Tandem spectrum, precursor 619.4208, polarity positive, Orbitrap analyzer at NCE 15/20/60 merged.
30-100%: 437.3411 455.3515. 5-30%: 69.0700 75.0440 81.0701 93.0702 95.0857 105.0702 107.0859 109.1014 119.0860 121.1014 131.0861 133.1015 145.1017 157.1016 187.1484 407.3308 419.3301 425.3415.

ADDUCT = [M+H]+
FORMULA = C36H58O8
SMILES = C1(O)C(C)OC(OC2CCC3(C)C(CCC4(C)C3C=CC35OCC6(CCC(C)(C)CC63)C(O)CC45C)C2(C)CO)C(O)C1O
MAIN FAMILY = Apiaceae
